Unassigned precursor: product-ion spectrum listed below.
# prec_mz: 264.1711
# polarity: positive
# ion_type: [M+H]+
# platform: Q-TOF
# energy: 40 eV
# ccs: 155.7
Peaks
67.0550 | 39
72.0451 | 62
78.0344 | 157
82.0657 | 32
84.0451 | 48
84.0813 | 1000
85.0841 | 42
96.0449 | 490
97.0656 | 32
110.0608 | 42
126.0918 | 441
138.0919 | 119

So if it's [M+H]+, the molecule itself is 264.1711 - 1.0073 = 263.1638 Da.
Considering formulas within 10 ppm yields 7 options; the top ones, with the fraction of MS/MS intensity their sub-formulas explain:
C14H21N3O2 +1.7 ppm, 98%
C11H22FN3O3 -2.6 ppm, 66%
C12H26NO3P -4.6 ppm, 66%
C7H18FN9O +7.6 ppm, 92%
C14H21N3O2 explains the most fragment signal, so it is taken as the formula (+1.7 ppm, 6 rings plus double bonds).
Explaining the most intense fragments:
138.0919 C8H12NO+, loss of C6H10N2O
126.0918 C7H12NO+, loss of C7H10N2O
96.0449 C5H6NO+, loss of C9H16N2O
84.0813 C5H10N+, loss of C9H12N2O2; tetrahydropyridinium (piperidine type)
84.0451 C4H6NO+, loss of C10H16N2O
78.0344 C5H4N+, loss of C9H18N2O2
72.0451 C3H6NO+, loss of C11H16N2O
The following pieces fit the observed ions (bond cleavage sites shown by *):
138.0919 *CCC(=O)N1CCC(*)CC1
126.0918 *CC(=O)N1CCC(*)CC1
96.0449 *Oc1ccccn1
84.0813 *C1CCN(*)CC1
The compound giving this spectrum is 3-(methylamino)-1-[4-(pyridin-2-yloxy)piperidin-1-yl]propan-1-one, C14H21N3O2, SMILES c1cccc(OC2CCN(C(=O)CCNC)CC2)n1.
